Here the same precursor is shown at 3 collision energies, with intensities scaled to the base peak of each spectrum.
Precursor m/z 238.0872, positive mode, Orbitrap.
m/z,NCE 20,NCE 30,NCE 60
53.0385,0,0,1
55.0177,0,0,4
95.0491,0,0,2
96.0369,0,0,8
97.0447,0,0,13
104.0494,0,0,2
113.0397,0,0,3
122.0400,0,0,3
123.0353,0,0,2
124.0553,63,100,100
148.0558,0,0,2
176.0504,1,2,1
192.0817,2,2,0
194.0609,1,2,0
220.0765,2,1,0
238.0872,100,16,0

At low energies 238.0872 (C12H13FNO3+) dominates the spectrum; 124.0553 (C7H7FN+) does so at high energies.
{"adduct": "[M+H]+", "formula": "C12H12FNO3", "smiles": "O=C(O)C1CCC(=O)N(c2cccc(F)c2)C1"}
